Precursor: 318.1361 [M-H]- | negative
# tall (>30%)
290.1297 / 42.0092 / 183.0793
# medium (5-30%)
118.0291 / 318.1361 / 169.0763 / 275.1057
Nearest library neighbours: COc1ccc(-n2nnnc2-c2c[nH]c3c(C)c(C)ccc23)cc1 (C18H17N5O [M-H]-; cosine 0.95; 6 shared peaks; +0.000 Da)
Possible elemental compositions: C10H18F5N5O (+0.7 ppm), C12H22ClF4N3 (-1.4 ppm), C10H21N7O3S (+2.2 ppm), C15H18FN5O2 (-3.4 ppm); 18 CHNOPSFCl formulas within 5 ppm
Candidate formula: C15H18FN5O2
SMILES: N1(C2CC2)C(=O)CN(C2CCN(c3ncncc3F)CC2)C1=O
MS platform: Orbitrap ID-X
Collision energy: NCE 20/30/60 merged
